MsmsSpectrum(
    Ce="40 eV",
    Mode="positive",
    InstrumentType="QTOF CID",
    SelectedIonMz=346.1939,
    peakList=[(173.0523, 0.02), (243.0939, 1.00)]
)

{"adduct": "[M+H]+", "neutral_mass": "345.1853", "formula": "C19H24FN3O2", "fragments": "243.0939 C14H12FN2O+", "groups": "amide; alcohol; benzene ring; pyrazole; aryl fluoride", "smiles": "c1(F)ccc(-n2nc(C(=O)NCC(O)CCC)c3c2CCCC3)cc1"}
